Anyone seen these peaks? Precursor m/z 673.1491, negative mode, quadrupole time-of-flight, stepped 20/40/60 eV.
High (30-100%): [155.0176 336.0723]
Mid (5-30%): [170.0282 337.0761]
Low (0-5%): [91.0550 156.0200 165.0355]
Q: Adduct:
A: [2M-H]-
Q: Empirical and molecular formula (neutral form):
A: C16H16FNO4S
Q: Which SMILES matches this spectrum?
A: Cc1ccc(S(=O)(=O)NC(Cc2ccc(F)cc2)C(=O)O)cc1
